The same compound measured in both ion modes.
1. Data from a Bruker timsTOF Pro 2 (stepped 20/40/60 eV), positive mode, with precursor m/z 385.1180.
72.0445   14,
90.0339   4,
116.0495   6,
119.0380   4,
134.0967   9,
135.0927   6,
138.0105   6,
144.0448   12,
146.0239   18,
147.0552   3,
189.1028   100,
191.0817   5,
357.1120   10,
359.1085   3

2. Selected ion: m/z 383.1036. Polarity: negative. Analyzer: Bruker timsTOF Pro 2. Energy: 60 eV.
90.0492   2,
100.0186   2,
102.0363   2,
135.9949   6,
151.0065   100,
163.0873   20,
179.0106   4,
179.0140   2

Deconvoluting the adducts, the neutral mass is 384.1107 from 385.1180 as [M+H]+; 384.1109 from 383.1036 as [M-H]-.
Formula: C18H17ClN6O2
Fragments: from the [M-H]- precursor, 163.0873 C9H11N2O-
Smiles: O=C(c1ccc(NC(=O)Cn2nnc(-c3cccc(Cl)c3)n2)cc1)N(C)C
Name: 4-{2-[5-(3-chlorophenyl)-2H-1,2,3,4-tetrazol-2-yl]acetamido}-N,N-dimethylbenzamide
